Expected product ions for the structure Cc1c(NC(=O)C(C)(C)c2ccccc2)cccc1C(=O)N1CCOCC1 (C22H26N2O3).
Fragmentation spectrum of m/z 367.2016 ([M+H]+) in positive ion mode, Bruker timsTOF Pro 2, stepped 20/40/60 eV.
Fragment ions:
strong (>30%): 91.0554 119.0865 280.1344 367.2031
medium (5-30%): 134.0609
weak (<5%): 106.0661 114.0558 174.0925 252.1390
